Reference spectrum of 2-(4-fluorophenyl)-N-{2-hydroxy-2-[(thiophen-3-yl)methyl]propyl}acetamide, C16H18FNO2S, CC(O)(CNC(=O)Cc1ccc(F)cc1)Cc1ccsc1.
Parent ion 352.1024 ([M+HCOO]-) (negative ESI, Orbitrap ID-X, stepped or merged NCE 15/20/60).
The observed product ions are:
**DOMINANT** 44.9978	208.0769	306.0959 [C16H17FNO2S-]
**INTERMEDIATE** 70.0296 [C3H4NO-]	98.0247 [C4H4NO2-]	109.0460 [C7H6F-]
**MINOR** 41.9983 [CNO-]	352.1016
